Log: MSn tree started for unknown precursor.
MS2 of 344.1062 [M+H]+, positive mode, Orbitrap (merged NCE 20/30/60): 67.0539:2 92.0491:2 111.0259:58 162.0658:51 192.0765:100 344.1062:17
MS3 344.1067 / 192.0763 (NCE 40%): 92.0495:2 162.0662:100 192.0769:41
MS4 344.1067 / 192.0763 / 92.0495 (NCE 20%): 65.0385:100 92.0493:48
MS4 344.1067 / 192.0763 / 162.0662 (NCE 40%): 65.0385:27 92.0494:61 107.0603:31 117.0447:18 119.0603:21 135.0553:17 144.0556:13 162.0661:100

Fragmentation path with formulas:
C17H18N3O3S+, minus C8H8OS gives C9H10N3O2+, minus C3H4N2O2 gives C6H6N+
C17H18N3O3S+, minus C8H8OS gives C9H10N3O2+, minus CH2O gives C8H8N3O+
From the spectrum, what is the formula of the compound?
C17H17N3O3S
Inferred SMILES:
c12cc(-c3noc(CCc4ccc(C)s4)n3)c(=O)[nH]c1CCOC2
